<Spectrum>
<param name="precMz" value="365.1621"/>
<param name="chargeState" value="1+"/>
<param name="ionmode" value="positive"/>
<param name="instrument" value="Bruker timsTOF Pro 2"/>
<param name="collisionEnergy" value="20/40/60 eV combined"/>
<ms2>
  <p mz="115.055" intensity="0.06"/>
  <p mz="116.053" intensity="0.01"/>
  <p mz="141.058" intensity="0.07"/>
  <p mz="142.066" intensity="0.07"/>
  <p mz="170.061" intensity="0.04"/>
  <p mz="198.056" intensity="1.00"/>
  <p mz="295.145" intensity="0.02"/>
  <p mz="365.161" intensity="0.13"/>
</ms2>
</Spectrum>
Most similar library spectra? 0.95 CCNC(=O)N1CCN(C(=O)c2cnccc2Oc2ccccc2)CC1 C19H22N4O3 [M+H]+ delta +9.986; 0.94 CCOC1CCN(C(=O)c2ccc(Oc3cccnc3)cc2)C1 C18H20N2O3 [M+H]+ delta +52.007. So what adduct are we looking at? [M+H]+. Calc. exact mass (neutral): 364.1535. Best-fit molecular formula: C20H20N4O3. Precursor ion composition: C20H21N4O3+. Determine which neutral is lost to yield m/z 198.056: C8H13N3O. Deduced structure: O=C(c1ccc(Oc2cccnc2)cc1)N1CCCCCC1c1ncon1.
